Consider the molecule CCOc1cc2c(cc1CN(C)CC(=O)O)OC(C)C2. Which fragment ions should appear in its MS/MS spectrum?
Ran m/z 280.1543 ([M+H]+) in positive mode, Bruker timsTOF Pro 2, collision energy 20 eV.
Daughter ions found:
191.1073;100
147.0814;5
163.1128;4
163.0756;2
CCS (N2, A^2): 164.9
